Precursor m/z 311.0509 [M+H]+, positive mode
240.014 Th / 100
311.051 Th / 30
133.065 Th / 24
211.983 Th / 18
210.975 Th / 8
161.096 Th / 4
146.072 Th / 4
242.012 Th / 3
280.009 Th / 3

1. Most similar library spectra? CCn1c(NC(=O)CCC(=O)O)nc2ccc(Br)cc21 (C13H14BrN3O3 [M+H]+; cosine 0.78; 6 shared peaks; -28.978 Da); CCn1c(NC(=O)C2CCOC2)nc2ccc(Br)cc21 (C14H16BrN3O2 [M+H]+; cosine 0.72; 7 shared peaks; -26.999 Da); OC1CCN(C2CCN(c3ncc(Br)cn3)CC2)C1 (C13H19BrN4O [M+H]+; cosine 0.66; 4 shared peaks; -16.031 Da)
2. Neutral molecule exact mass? 310.0429
3. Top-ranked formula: C12H15BrN4O
4. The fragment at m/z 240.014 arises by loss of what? C3H5NO
5. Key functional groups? amide, secondary amine, benzene ring, imidazole, aryl bromide
6. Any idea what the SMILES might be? c1cc(Br)cc2c1nc(NC(=O)CNC)n2CC
7. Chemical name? N-(6-bromo-1-ethyl-1H-1,3-benzodiazol-2-yl)-2-(methylamino)acetamide
8. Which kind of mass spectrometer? Bruker timsTOF Pro 2
9. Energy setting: 20/40/60 eV combined
10. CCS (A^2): 166.8
